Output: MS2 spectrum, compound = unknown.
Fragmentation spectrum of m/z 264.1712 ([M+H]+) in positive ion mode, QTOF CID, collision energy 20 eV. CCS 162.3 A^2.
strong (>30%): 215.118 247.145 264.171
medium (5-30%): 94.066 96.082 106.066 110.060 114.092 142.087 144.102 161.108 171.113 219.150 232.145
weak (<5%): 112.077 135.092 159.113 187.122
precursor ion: C14H22N3O2+
neutral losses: H3N (ammonia) to 247.145, CH4O (methanol) to 232.145, CH3NO (formamide (or NH3 + CO)) to 219.150
formula: C14H21N3O2
groups: amide, methoxy, tertiary amine, pyridine, pyrrolidine
smiles: COCC1(C(N)=O)CCCN1Cc1ccncc1C
